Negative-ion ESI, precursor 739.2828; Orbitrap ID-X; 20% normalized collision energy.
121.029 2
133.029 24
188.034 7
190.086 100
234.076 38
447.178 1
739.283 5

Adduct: [M-H]-
Formula: C37H48N4O8S2
Fragments: 190.086 C11H12NO2-, 133.029 C8H5O2-
Class: Amino acids, peptides, and analogues
Name: Odevixibat
Smiles: c1ccc(N2CC(CCCC)(CCCC)NS(=O)(=O)c3cc(OCC(=O)NC(C(=O)NC(CC)C(=O)O)c4ccc(O)cc4)c(SC)cc32)cc1
